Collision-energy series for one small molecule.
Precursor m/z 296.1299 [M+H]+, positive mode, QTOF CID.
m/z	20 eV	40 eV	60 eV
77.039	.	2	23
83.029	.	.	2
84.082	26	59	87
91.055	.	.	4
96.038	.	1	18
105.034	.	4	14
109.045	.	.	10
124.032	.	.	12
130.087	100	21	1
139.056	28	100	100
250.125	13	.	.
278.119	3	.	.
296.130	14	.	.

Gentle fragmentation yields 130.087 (C6H12NO2+) as the main ion, while stronger fragmentation makes 139.056 (C8H8FO+) the main ion.
FRAGMENTS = 250.125 C14H17FNO2+, 139.056 C8H8FO+, 130.087 C6H12NO2+, 124.032 C7H5FO+, 109.045 C7H6F+, 105.034 C7H5O+, 96.038 C6H5F+, 84.082 C5H10N+
FORMULA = C15H18FNO4
SMILES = COc1ccc(CC(=O)N2CCCCC2C(=O)O)cc1F
